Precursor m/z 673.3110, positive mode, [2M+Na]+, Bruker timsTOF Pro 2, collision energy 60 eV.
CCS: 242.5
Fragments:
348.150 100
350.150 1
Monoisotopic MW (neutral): 325.1602. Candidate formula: C16H21F2N3O2.
